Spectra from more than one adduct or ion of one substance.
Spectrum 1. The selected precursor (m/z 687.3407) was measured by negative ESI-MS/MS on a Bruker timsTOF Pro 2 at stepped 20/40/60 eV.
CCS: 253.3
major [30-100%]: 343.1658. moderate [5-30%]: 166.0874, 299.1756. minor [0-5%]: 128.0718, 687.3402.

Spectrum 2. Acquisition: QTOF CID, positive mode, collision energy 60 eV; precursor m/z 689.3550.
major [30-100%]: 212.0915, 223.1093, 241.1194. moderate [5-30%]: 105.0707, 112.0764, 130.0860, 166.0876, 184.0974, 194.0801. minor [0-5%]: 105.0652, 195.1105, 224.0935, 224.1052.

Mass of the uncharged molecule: 344.1740 from 687.3407 as [2M-H]-, 344.1739 from 689.3550 as [2M+H]+.
1. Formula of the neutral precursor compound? C19H24N2O4
2. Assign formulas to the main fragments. from the [2M+H]+ precursor, 241.1194 C11H17N2O4+, 223.1093 C11H15N2O3+, 212.0915 C10H14NO4+, 184.0974 C9H14NO3+, 105.0707 C8H9+
3. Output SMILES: CC(c1ccccc1)N1CC(C(=O)N2CCCC(C(=O)O)C2)CC1=O
